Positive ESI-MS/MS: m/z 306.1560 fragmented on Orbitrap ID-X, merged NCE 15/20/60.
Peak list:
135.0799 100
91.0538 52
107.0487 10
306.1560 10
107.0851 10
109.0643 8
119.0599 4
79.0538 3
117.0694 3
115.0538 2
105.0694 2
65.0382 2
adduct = [M+H]+
formula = C14H19N5O3
groups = amide; secondary amine; aniline nitrogen; benzene ring
smiles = c1(C(=O)NCCNCc2ccccc2OCC)nonc1N
